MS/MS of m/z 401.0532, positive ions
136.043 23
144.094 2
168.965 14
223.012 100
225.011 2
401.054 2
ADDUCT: [M+H]+
FORMULA: C16H21BrN2O3S
SMILES: O=S1(=O)CCC(NC(=O)NC(c2ccc(Br)cc2)C2CCC2)C1
NAME: 1-[(4-bromophenyl)(cyclobutyl)methyl]-3-(1,1-dioxo-1lambda6-thiolan-3-yl)urea
INSTRUMENT: Bruker timsTOF Pro 2
COLLISION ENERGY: 20 eV
CCS: 187.8
